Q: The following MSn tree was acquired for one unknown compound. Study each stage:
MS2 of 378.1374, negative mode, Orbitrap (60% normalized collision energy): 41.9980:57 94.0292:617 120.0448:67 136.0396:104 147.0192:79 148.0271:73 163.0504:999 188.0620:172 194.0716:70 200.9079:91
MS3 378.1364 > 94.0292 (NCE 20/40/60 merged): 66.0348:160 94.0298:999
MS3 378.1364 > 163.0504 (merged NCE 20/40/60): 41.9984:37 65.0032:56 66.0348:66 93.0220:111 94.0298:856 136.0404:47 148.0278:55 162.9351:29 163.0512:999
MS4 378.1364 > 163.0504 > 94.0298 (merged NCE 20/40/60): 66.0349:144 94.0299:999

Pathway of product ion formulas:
C20H17FN5O2- -(C15H13FN4O)-> C5H4NO-
C20H17FN5O2- -(C12H10FN3)-> C8H7N2O2- -(C3H3NO)-> C5H4NO-
{"adduct": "[M-H]-", "formula": "C20H18FN5O2", "smiles": "O=C(c1cncc(O)c1)N1CCN(c2ncnc(-c3ccccc3)c2F)CC1"}
